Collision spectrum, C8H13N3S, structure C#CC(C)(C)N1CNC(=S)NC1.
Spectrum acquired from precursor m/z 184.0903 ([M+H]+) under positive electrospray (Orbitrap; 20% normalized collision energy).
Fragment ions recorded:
67.054 6 C5H7+
89.016 9 C2H5N2S+
96.080 100 C6H10N+
184.090 5 C8H14N3S+
